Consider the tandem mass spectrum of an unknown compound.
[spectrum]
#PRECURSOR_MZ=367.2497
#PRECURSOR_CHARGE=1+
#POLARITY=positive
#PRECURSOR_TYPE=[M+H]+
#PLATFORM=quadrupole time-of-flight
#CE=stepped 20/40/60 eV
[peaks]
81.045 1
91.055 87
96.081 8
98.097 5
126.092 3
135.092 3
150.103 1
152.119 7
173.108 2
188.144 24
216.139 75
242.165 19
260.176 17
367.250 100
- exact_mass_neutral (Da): 366.2420
- Assign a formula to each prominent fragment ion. 260.176 C15H22N3O+, 242.165 C15H20N3+, 216.139 C14H18NO+, 188.144 C13H18N+, 91.055 C7H7+
- Empirical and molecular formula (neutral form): C22H30N4O
- rdbe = 10
- Key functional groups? amide; tertiary amine; benzene ring; piperidine; pyrazole
- Structure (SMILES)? CC1(C(=O)N2CCCC(c3ccn[nH]3)C2)CCN(Cc2ccccc2)CC1
